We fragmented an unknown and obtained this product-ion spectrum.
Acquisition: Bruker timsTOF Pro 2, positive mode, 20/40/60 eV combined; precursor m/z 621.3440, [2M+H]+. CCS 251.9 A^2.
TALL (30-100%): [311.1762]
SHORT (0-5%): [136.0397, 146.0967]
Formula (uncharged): C19H22N2O2
What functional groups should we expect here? amide; benzene ring; pyridine
Give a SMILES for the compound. CCC1(CC)CN(C(=O)c2ccn(C)c(=O)c2)c2ccccc21
